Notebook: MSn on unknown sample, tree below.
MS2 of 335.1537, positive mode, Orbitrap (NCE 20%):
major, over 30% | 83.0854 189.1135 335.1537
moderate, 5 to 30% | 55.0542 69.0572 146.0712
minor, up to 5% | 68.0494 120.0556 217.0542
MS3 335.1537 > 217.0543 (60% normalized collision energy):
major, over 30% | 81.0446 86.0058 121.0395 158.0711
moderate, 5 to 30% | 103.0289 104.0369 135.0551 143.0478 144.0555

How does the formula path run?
C16H23N4O2S+ -(C6H14O2)-> C10H9N4S+
{"adduct": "[M+H]+", "formula": "C16H22N4O2S", "smiles": "N#Cc1ccnc(N2CCN(S(=O)(=O)CC3CCCC3)CC2)c1"}
